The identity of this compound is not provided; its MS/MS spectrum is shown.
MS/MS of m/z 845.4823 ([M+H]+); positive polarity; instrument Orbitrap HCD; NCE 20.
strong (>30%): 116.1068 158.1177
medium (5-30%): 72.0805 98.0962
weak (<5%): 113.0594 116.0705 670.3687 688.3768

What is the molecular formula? C43H65FN6O10. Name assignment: Solithromycin. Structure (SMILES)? CCC1OC(=O)C(C)(F)C(=O)C(C)C(OC2OC(C)CC(N(C)C)C2O)C(C)(OC)CC(C)C(=O)C(C)C2N(CCCCn3cc(-c4cccc(N)c4)nn3)C(=O)OC12C.
